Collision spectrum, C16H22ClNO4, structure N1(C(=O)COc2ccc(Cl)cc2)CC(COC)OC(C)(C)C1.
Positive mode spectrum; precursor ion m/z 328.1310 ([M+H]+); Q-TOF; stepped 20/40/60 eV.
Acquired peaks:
m/e | I(rel) | Annotation
328.131 | 1.00 | C16H23ClNO4+
296.105 | 0.23 | C15H19ClNO3+
310.121 | 0.19 | C16H21ClNO3+
111.000 | 0.16 | C6H4Cl+
114.092 | 0.10 | C6H12NO+
141.011 | 0.10 | C7H6ClO+
186.113 | 0.09 | C9H16NO3+
154.087 | 0.08 | C8H12NO2+
170.118 | 0.07 | C9H16NO2+
84.081 | 0.07 | C5H10N+
256.074 | 0.06 | C12H15ClNO3+
127.099 | 0.06 | C7H13NO+
113.015 | 0.06 | C6H6Cl+
172.134 | 0.05 | C9H18NO2+
160.134 | 0.05 | C8H18NO2+
156.102 | 0.04 | C8H14NO2+
184.133 | 0.04 | C10H18NO2+
138.092 | 0.03 | C8H12NO+
128.107 | 0.03 | C7H14NO+
110.060 | 0.03 | C6H8NO+
CCS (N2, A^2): 182.5
